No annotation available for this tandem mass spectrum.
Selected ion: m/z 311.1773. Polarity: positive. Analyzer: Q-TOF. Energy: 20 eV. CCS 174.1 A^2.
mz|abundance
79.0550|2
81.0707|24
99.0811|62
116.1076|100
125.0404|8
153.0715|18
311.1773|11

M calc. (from [M+H]+): 311.1773 - 1.0073 = 310.1700 Da
Mass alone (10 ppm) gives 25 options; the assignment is C16H23FN2O3, error +2.4 ppm, RDBE 6.
Formulas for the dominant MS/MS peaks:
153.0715 C9H10FO+, loss of C7H14N2O2
125.0404 C7H6FO+, loss of C9H18N2O2
116.1076 C6H14NO+, loss of C10H10FNO2
99.0811 C6H11O+, loss of C10H13FN2O2
81.0707 C6H9+, loss of C10H15FN2O3
Substructures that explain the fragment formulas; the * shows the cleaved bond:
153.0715 *Cc1ccc(OCC)c(F)c1
116.1076 *NC1CCCOCC1
99.0811 *C1CCCOCC1
So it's CCOc1ccc(CNC(=O)NC2CCCOCC2)cc1F, which fits C16H23FN2O3.
